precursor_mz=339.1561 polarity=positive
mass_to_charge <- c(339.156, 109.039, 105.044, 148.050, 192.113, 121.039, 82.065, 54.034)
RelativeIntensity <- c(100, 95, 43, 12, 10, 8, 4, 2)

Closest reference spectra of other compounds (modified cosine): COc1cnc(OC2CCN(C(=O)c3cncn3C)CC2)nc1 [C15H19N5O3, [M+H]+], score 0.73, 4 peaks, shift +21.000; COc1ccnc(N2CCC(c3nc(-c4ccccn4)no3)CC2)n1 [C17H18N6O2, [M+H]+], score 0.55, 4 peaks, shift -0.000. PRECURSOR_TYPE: [M+H]+. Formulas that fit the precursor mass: C17H18N6O2 (-0.9 ppm), C10H23F4N4O2P (-1.9 ppm), C14H19FN6O3 (-4.3 ppm); 27 CHNOPSFCl formulas within 5 ppm. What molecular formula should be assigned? C17H18N6O2. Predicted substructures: amide, pyridine, piperidine, pyrazole. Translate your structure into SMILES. Cn1nccc1C(=O)N1CCCCC1c1nc(-c2ccncc2)no1. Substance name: 4-{5-[1-(1-METHYL-1H-PYRAZOLE-5-CARBONYL)PIPERIDIN-2-YL]-1,2,4-OXADIAZOL-3-YL}PYRIDINE. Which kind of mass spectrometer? Orbitrap ID-X. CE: NCE 20/45/60 merged.
